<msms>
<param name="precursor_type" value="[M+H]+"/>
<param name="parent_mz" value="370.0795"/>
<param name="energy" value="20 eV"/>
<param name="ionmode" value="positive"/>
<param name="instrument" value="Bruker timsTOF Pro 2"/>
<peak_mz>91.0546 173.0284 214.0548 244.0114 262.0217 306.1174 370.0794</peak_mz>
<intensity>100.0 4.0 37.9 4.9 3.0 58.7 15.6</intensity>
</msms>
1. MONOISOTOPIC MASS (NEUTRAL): 369.0714
2. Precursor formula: C16H18ClFN3O2S+
3. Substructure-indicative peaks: 91.0546 = benzyl/tropylium
4. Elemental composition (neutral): C16H17ClFN3O2S
5. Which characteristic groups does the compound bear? aniline nitrogen, sulfonamide, benzene ring, pyridine, piperazine, aryl fluoride, aryl chloride
6. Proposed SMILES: O=S(=O)(Cc1ccccc1)N1CCN(c2ncc(Cl)cc2F)CC1
